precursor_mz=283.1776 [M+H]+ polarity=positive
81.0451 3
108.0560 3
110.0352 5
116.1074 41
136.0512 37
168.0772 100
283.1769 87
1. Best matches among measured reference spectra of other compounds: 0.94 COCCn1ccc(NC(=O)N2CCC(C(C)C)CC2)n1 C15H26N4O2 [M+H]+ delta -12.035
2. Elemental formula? C13H22N4O3
3. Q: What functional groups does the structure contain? methoxy; urea; pyrazole
4. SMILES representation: COCCn1ccc(NC(=O)N2CC(OC(C)C)C2)n1
5. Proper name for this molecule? N-[1-(2-methoxyethyl)-1H-pyrazol-3-yl]-3-(propan-2-yloxy)azetidine-1-carboxamide
6. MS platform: Bruker timsTOF Pro 2
7. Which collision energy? 20/40/60 eV combined
8. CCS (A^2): 170.5
